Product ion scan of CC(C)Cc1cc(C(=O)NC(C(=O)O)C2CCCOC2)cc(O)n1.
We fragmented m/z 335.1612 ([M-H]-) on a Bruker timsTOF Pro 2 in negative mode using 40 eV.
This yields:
# m/z | intensità | assegnazione
108.046 | 22 | C6H6NO-
122.098 | 403 | C8H12N-
150.093 | 999 | C9H12NO-
291.172 | 99 | C16H23N2O3-
CCS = 191.2
